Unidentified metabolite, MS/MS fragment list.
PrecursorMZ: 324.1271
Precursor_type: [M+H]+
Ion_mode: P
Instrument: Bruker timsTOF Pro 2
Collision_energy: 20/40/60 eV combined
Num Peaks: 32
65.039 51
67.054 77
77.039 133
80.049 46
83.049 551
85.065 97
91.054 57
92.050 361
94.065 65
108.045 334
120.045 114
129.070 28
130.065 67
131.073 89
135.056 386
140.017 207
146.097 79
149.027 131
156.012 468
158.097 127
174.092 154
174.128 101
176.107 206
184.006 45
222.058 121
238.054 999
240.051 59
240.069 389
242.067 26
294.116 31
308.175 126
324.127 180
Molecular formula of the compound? C16H21NO4S. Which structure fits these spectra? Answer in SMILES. CC1CC1C(=O)Nc1ccc(S(=O)(=O)CC2CCCO2)cc1.
